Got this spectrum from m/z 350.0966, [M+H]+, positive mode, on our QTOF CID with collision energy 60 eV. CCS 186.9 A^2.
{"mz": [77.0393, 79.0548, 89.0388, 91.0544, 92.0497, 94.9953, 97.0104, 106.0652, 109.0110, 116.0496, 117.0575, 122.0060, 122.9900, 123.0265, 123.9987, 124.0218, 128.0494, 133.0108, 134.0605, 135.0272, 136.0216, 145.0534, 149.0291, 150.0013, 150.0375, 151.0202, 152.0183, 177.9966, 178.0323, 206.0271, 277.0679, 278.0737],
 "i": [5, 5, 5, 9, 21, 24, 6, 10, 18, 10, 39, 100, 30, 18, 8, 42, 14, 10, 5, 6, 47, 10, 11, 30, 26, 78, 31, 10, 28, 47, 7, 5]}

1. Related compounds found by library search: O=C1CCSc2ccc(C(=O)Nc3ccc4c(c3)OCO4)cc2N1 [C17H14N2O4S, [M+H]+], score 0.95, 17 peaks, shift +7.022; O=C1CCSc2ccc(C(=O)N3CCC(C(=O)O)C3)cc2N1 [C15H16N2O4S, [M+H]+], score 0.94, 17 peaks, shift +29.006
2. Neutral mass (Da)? 349.0885
3. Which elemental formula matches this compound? C19H15N3O2S
4. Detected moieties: amide; lactam; thioether; benzene ring; pyridine
5. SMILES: O=C1CCSc2ccc(C(=O)Nc3cccc4cccnc34)cc2N1
